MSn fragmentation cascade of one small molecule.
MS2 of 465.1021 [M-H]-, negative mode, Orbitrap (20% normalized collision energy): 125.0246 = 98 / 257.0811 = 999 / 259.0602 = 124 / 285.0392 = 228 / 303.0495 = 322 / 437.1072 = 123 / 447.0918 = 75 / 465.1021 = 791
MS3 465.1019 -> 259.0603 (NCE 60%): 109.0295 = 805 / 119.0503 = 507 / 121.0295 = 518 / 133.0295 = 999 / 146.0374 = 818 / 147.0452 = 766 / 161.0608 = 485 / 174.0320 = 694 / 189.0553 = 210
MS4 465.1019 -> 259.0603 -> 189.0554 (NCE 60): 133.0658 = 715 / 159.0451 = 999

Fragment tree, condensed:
C21H21O12- -(C7H10O7)-> C14H11O5- -(C3H2O2)-> C11H9O3-
formula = C21H22O12
smiles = O=C1c2c(O)cc(O)cc2OC(c2ccc(O)c(OC3OC(CO)C(O)C(O)C3O)c2)C1O
reported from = Pinus sylvestris, Picea abies and 2 more
